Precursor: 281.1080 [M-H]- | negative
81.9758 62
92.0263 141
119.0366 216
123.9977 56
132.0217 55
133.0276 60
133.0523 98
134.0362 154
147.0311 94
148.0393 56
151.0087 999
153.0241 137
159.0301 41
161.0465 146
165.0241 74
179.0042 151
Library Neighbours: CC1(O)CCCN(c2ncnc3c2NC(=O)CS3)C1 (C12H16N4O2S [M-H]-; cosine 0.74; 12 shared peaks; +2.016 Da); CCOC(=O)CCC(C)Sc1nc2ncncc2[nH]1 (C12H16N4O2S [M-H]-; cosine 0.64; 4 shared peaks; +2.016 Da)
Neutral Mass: 282.1150
Formula: C12H18N4O2S
Fragments: 179.0042 C6H3N4OS-; 161.0465 C7H5N4O-; 151.0087 C5H3N4S-; 134.0362 C6H4N3O-; 119.0366 C5H3N4-
Smiles: CCC(O)(CC)CNc1ncnc2c1NC(=O)CS2
Instrument: Bruker timsTOF Pro 2
Collision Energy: 60 eV
Ccs: 167.7
